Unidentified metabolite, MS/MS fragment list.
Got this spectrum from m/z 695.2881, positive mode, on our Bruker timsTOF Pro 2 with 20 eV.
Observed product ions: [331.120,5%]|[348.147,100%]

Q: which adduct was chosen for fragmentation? [2M+H]+. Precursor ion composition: C32H37F2N10O6+. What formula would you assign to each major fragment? 348.147 C16H19FN5O3+; 331.120 C16H16FN4O3+. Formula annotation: C16H18FN5O3. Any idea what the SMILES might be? NC(=O)c1ncn(C2CCN(C(=O)c3c(O)cccc3F)CC2)c1N.
